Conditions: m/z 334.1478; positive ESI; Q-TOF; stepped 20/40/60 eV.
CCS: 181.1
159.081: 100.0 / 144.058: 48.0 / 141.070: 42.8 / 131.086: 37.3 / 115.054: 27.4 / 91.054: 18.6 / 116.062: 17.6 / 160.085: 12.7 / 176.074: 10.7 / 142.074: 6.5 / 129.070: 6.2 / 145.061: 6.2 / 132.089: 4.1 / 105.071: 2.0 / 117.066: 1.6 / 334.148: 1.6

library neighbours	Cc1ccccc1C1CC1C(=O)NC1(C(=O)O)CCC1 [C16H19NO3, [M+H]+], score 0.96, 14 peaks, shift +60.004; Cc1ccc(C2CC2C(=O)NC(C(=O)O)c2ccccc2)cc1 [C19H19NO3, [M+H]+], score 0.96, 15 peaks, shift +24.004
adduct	[M+H]+
formula	C18H23NO3S
fragments	159.081 C11H11O+, 144.058 C10H8O+, 141.070 C11H9+, 131.086 C10H11+, 115.054 C9H7+
smiles	C=CCN(C(=O)C1CC1c1cccc(C)c1)C1CCS(=O)(=O)C1
